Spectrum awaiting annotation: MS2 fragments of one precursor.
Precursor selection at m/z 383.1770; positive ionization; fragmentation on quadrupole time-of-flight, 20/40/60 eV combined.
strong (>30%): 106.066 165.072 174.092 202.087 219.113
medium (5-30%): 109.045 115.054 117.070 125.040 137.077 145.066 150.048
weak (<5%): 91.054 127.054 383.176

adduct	[M+H]+
formula	C22H23FN2O3
groups	amide, benzene ring, aryl fluoride
smiles	C(=O)(Nc1ccc(CC(=O)NC2CCCOc3c(F)cccc32)cc1)C1CC1
